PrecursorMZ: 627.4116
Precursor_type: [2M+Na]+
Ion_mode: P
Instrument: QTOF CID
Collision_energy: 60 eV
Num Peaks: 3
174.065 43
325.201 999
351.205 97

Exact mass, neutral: 302.2107
Empirical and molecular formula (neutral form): C17H26N4O
Precursor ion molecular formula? C34H52N8NaO2+
Can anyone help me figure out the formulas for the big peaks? 325.201 C17H26N4NaO+; 174.065 C9H8N3O+
Key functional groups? urea, pyrazole
Which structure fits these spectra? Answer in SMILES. CC(NC(=O)NC12CC3CC(CC(C3)C1)C2)c1ccn(C)n1
